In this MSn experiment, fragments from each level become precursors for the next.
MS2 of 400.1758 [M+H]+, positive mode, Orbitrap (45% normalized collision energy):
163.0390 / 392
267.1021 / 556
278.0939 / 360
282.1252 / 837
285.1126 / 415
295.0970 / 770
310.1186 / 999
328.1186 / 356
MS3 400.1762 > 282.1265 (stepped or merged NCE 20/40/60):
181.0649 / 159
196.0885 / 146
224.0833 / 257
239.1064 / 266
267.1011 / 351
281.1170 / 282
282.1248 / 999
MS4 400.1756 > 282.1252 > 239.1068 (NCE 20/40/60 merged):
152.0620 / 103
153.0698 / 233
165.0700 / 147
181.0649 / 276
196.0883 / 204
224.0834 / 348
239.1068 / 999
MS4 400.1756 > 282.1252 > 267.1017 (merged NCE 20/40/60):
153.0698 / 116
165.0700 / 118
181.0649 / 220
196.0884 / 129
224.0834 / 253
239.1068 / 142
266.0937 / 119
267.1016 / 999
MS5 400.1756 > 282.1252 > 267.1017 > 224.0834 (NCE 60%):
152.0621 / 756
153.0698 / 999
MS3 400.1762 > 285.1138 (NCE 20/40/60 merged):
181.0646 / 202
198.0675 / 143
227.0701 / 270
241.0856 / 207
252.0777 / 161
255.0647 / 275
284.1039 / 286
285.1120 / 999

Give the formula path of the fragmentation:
C22H26NO6+ -(C4H8NO3)-> C18H18O3+ -(C2H3O)-> C16H15O2+
C22H26NO6+ -(C4H8NO3)-> C18H18O3+ -(CH3)-> C17H15O3+ -(C2H3O)-> C15H12O2+
C22H26NO6+ -(C5H9NO2)-> C17H17O4+
FORMULA	C22H25NO6
NP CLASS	Alkaloids; Tyrosine alkaloids
NAME	colchicine
SMILES	O=c1cc2c(ccc1OC)-c1c(cc(OC)c(OC)c1OC)CCC2NC(C)=O
MAIN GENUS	Colchicum
